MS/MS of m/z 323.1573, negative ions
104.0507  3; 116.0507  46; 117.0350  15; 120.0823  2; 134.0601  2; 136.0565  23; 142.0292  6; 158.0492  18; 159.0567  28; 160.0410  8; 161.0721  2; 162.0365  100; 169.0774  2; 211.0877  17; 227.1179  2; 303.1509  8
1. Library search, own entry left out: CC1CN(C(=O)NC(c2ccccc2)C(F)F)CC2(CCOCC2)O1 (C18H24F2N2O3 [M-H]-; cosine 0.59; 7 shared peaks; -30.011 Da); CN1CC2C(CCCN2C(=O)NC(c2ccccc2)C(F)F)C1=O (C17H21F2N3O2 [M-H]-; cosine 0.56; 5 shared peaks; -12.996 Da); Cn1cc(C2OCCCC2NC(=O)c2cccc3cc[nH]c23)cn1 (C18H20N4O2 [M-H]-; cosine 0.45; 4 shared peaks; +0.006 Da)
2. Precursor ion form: [M-H]-
3. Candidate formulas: C17H22F2N2O2 (-1.1 ppm), C19H26ClFO (-3.2 ppm), C12H20N8O3 (-3.9 ppm), C13H26FN2O4P (+9.7 ppm); 32 CHNOPSFCl formulas within 10 ppm
4. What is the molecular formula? C17H22F2N2O2
5. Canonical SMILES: O=C(NC(c1ccccc1)C(F)F)N1CCC(O)CC12CCC2
6. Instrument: Bruker timsTOF Pro 2
7. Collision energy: 40 eV
8. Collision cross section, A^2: 174.3
